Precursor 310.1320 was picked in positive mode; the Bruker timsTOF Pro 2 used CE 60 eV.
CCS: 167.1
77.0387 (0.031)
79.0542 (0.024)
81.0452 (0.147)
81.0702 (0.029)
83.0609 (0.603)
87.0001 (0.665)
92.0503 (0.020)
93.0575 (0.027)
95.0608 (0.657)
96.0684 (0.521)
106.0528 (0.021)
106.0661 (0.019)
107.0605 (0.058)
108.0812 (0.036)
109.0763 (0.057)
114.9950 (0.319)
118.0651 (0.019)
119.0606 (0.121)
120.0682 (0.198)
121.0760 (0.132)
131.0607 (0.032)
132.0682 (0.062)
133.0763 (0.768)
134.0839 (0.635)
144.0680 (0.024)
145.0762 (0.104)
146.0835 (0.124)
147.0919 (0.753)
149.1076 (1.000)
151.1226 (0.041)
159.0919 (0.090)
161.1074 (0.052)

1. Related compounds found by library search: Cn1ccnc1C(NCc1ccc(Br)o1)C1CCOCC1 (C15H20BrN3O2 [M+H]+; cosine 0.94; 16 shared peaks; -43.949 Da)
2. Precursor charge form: [M+H]+
3. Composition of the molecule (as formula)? C15H20ClN3O2
4. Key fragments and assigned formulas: 149.1076 C9H13N2+; 147.0919 C9H11N2+; 133.0763 C8H9N2+
5. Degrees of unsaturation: 7
6. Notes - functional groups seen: secondary amine; furan; imidazole; aryl chloride
7. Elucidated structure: C1COCCC1C(NCc1ccc(Cl)o1)c1nccn1C
